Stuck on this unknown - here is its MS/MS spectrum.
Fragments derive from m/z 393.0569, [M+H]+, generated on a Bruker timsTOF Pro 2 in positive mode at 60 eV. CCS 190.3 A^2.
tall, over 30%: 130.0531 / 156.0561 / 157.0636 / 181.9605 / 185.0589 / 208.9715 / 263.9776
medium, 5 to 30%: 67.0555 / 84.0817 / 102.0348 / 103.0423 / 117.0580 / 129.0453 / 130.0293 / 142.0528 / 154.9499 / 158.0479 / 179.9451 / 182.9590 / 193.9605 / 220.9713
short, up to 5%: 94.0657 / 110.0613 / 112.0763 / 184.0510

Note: [M+H]+ assumed; M = 393.0569 - 1.0073 = 392.0496 Da.
The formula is C16H17BrN4O3 (+3.1 ppm, RDBE 10).
MS2 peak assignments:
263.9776 C10H7BrN3O+, loss of C6H11NO2
220.9713 C9H6BrN2+, loss of C7H12N2O3
156.0561 C9H6N3+, loss of C7H12BrNO3
154.9499 C6H4Br+, loss of C10H14N4O3
142.0528 C9H6N2+, loss of C7H12BrN2O3
84.0817 C5H10N+, loss of C11H8BrN3O3; tetrahydropyridinium (piperidine type)
67.0555 C5H7+, loss of C11H11BrN4O3
Here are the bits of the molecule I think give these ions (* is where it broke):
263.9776 *C(=O)Nc1cnn(-c2ccccc2Br)c1
220.9713 *c1cnn(-c2ccccc2Br)c1
156.0561 *Nc1cnn(-c2ccccc2*)c1
154.9499 *c1ccccc1Br
It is 1-{[1-(2-bromophenyl)-1H-pyrazol-4-yl]carbamoyl}piperidine-4-carboxylic acid, C16H17BrN4O3; SMILES string O=C(O)C1CCN(C(=O)Nc2cnn(-c3ccccc3Br)c2)CC1.
